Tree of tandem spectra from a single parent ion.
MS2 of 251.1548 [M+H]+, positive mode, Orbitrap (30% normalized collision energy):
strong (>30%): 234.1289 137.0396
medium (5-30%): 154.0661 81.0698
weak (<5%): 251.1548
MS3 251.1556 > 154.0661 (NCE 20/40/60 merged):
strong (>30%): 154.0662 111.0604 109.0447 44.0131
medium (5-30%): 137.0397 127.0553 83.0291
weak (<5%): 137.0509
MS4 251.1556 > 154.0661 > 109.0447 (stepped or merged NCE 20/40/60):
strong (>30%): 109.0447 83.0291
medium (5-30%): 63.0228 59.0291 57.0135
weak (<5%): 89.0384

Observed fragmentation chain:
C14H20FN2O+ -(C6H11N)-> C8H9FNO+ -(CH3NO)-> C7H6F+
{"formula": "C14H19FN2O", "smiles": "Cc1cc(F)cc(C(=O)NC2CCCC2CN)c1"}
